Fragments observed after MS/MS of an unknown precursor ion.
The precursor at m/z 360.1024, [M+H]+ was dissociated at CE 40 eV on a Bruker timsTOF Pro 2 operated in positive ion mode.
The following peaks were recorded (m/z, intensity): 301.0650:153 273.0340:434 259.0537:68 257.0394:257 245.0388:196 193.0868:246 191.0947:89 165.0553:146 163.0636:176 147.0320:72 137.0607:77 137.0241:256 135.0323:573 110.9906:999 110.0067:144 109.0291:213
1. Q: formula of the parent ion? C17H18N3O4S+
2. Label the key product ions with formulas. 137.0607 C8H9O2+; 110.9906 C5H3OS+; 110.0067 C5H4NS+
3. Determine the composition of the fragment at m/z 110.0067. C5H4NS+
4. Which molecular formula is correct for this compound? C17H17N3O4S
5. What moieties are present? amide, benzene ring, thiophene
6. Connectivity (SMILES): c1(OCC)cc(-c2nonc2NC(=O)c2cccs2)ccc1OCC
7. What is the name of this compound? N-[4-(3,4-diethoxyphenyl)-1,2,5-oxadiazol-3-yl]thiophene-2-carboxamide
